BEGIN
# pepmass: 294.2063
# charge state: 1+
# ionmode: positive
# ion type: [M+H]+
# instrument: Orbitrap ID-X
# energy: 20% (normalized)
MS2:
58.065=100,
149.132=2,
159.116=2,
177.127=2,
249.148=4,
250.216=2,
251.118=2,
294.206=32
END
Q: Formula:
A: C17H27NO3
Q: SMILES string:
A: CC1=CCCC2(C)OC2C2OC(=O)C(CN(C)C)C2CC1
Q: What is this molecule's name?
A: DMAPT
